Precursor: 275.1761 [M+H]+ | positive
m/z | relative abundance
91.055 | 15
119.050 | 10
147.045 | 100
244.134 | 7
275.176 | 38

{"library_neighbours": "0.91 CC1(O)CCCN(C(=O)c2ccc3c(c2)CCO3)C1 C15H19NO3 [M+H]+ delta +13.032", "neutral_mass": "274.1681", "formula": "C16H22N2O2", "diagnostic_ions": "91.055 = benzyl/tropylium", "smiles": "CNCC1CCCN(C(=O)c2ccc3c(c2)CCO3)C1", "name": "{[1-(2,3-dihydro-1-benzofuran-5-carbonyl)piperidin-3-yl]methyl}(methyl)amine", "instrument": "Bruker timsTOF Pro 2", "collision_energy": "20/40/60 eV combined", "ccs": "167.4"}
